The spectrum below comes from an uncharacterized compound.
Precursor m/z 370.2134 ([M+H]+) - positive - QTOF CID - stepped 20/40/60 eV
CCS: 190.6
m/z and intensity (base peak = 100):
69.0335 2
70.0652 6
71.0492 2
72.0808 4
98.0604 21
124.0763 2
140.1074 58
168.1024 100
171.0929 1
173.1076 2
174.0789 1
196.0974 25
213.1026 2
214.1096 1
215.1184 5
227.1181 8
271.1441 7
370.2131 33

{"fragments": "227.1181 C14H15N2O+, 196.0974 C10H14NO3+, 168.1024 C9H14NO2+, 140.1074 C8H14NO+, 98.0604 C5H8NO+", "formula": "C21H27N3O3", "rdbe": "10", "groups": "amide, aniline nitrogen, benzene ring, pyrrolidine", "smiles": "O=C(C1CCC(C(=O)N2CCN(C3CC3)c3ccccc32)O1)N1CCCC1"}
